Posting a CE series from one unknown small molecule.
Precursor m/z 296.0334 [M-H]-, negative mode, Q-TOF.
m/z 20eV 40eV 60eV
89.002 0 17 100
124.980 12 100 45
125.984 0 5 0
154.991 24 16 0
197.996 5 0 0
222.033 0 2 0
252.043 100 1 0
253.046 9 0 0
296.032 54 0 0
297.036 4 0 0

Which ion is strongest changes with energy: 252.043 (C12H11ClNO3-) at the low end, 89.002 (C6HO-) at the high end.
1. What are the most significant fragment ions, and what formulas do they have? 252.043 C12H11ClNO3-; 154.991 C7H4ClO2-; 124.980 C6H2ClO-; 89.002 C6HO-
2. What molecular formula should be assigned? C13H12ClNO5
3. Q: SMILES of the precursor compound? O=C(O)C1CCN(C(=O)c2cc(Cl)c3c(c2)OCO3)C1
